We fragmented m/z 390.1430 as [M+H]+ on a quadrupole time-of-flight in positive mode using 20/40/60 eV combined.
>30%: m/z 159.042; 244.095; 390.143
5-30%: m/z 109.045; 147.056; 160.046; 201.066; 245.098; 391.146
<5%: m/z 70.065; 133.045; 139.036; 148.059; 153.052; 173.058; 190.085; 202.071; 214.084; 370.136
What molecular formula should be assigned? C20H18F3N3O2. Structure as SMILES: CN(Cc1ccc(C(F)(F)F)cc1)C(=O)CCn1cnc2ccccc2c1=O.
